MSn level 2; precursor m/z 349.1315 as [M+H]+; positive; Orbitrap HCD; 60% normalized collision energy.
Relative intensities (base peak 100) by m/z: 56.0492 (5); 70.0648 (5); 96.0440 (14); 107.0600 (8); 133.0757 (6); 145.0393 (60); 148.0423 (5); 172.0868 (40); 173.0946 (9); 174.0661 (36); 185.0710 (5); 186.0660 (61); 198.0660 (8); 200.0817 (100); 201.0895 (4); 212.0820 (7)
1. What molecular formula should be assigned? C16H20N4O3S
2. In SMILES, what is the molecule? N1(c2cc(=O)n3ccccc3n2)CC(CN(C)S(=O)(=O)C2CC2)C1
3. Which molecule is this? N-methyl-N-[(1-{4-oxo-4H-pyrido[1,2-a]pyrimidin-2-yl}azetidin-3-yl)methyl]cyclopropanesulfonamide
